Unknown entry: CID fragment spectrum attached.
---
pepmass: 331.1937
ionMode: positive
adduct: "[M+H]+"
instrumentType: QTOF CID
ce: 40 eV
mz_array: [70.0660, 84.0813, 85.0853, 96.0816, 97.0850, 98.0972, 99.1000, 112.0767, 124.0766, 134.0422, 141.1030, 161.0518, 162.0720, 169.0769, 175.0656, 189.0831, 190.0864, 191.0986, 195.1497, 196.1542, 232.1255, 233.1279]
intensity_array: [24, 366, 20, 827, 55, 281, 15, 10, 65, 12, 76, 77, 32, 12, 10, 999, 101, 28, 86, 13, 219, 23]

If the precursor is [M+H]+, then M = 331.1937 - 1.0073 = 330.1864 Da.
Within 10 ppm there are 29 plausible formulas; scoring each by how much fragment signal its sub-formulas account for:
C18H23FN4O +2.5 ppm, 95%
C8H21F3N10O +3.7 ppm, 88%
C13H26N6O2S +8.0 ppm, 89%
The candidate C18H23FN4O wins on explained fragment intensity; error +2.5 ppm, RDBE 9.
How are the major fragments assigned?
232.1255 C13H15FN3+, loss of C5H9NO
189.0831 C11H10FN2+, loss of C7H14N2O
98.0972 C6H12N+, loss of C12H12FN3O
96.0816 C6H10N+, loss of C12H14FN3O
84.0813 C5H10N+, loss of C13H14FN3O; tetrahydropyridinium (piperidine type)
Observed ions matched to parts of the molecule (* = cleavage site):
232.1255 *CN1CCC(Nc2ccc(F)cc2C#N)CC1
98.0972 *CN1CCC(*)CC1
96.0816 *CN1CCC(*)CC1
84.0813 *C1CCN(*)CC1
The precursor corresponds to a C18H23FN4O species with structure N#Cc1cc(F)ccc1NC1CCN(CC(=O)N2CCCC2)CC1.
